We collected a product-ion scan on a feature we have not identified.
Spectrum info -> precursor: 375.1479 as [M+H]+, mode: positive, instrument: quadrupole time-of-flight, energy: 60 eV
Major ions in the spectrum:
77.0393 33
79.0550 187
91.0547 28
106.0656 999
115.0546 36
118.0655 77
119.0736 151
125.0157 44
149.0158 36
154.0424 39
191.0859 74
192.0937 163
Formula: C20H23ClN2O3
Smiles: CCC(=O)NC(C(=O)NCC(OC)c1ccc(Cl)cc1)c1ccccc1
